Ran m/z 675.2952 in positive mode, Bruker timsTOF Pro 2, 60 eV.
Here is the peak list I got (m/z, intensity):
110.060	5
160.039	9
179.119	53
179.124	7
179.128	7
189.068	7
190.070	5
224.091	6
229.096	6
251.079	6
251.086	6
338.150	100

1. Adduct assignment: [2M+H]+
2. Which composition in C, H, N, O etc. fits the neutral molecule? C19H19N3O3
3. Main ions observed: 338.150 C19H20N3O3+; 179.119 C10H15N2O+; 160.039 C9H6NO2+
4. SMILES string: O=C(Cc1noc2ccccc12)N1CCC(OCc2ccncc2)C1
